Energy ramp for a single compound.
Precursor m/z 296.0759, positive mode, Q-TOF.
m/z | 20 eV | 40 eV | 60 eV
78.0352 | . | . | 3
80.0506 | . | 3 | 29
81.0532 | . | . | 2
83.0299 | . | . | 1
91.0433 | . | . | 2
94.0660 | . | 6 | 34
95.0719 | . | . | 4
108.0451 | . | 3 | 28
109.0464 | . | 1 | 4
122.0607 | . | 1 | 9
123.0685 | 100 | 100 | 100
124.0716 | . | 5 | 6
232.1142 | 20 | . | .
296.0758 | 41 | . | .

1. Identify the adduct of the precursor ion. [M+H]+
2. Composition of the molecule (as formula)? C14H14FNO3S
3. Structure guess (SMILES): Cn1ccc(CS(=O)(=O)Cc2ccccc2F)cc1=O
